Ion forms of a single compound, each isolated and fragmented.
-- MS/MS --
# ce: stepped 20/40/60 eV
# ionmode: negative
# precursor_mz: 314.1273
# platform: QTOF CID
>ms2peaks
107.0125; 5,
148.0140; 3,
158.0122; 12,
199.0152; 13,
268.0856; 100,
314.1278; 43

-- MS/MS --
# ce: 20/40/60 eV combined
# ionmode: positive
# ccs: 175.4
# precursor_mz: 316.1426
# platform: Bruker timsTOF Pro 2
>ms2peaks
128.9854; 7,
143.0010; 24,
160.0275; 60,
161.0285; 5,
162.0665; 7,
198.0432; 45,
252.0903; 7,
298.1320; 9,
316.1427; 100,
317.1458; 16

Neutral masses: 315.1346 from 314.1273 as [M-H]-, 315.1353 from 316.1426 as [M+H]+.
Provide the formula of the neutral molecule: C14H22ClN3O3. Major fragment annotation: from the [M+H]+ precursor, 298.1320 C14H21ClN3O2+, 198.0432 C8H9ClN3O+, 162.0665 C8H8N3O+, 160.0275 C5H7ClN3O+, 143.0010 C5H4ClN2O+. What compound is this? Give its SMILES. CCOC1CC(O)(CNc2nc(OC)ncc2Cl)C1(C)C. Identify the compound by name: 1-{[(5-chloro-2-methoxypyrimidin-4-yl)amino]methyl}-3-ethoxy-2,2-dimethylcyclobutan-1-ol.
